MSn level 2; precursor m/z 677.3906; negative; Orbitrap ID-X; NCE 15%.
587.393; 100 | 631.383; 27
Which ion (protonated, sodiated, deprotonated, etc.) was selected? [M+HCOO]-
Monoisotopic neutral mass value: 632.3924
Based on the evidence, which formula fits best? C36H56O9
In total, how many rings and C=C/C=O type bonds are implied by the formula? 9
Into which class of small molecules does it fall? Terpene glycosides
Natural-product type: Terpenoids > Triterpenoids
Functional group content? carboxylic acid; alcohol; glycoside
Enter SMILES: C1(C)C(C)CCC2(C(=O)O)CCC3(C(=O)O)C(=CCC4C5(C)CCC(OC6OC(C)C(O)C(O)C6O)C(C)(C)C5CCC43C)C12
Anyone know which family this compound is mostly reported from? Rubiaceae
